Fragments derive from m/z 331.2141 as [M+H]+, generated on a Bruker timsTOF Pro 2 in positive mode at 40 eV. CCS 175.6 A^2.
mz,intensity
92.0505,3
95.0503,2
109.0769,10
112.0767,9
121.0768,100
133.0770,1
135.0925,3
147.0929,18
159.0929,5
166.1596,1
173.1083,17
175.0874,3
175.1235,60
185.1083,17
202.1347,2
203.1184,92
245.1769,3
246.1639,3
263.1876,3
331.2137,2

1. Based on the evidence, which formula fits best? C18H26N4O2
2. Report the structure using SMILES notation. Cc1ccc(N2CCC(C(=O)NCCNC(=O)C3CC3)CC2)nc1
3. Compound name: N-[2-(cyclopropylformamido)ethyl]-1-(5-methylpyridin-2-yl)piperidine-4-carboxamide
